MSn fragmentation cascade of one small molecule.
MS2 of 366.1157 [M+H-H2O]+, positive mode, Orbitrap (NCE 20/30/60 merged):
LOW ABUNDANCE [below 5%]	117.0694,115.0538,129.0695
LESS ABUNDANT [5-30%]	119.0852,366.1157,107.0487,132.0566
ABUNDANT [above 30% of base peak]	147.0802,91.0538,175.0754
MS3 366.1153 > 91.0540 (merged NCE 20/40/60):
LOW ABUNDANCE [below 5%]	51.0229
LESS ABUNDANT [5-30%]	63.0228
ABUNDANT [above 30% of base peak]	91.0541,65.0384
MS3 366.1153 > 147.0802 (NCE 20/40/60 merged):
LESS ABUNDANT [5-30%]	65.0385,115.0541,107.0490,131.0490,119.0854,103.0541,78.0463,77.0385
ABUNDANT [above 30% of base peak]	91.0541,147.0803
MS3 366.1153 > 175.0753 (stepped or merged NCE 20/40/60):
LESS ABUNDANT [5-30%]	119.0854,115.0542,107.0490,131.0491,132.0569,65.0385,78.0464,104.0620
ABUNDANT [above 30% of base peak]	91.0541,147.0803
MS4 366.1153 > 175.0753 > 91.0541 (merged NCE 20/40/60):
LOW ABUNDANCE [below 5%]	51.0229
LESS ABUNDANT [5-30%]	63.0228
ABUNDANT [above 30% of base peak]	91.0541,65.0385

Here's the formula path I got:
C21H20NO3S+ -(C14H13NO3S)-> C7H7+
C21H20NO3S+ -(C11H9NO2S)-> C10H11O+
C21H20NO3S+ -(C10H9NOS)-> C11H11O2+ -(C4H4O2)-> C7H7+
Formula: C21H21NO4S
Smiles: COc1ccccc1C1(C(=O)NCC(O)(c2ccoc2)c2cccs2)CC1
